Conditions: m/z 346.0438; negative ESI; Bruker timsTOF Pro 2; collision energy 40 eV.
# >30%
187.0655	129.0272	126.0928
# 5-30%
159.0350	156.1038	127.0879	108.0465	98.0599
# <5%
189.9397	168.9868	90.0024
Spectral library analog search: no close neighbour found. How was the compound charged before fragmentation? [M-H]-. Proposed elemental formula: C15H19Cl2NO2S. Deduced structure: C(CO)C1(NC(=O)CSCc2ccc(Cl)cc2Cl)CCC1.
